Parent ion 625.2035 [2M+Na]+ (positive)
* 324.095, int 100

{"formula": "C15H15N3O4", "precursor_ion": "C30H30N6NaO8+", "instrument": "Bruker timsTOF Pro 2", "collision_energy": "20 eV", "ccs": "265.5"}
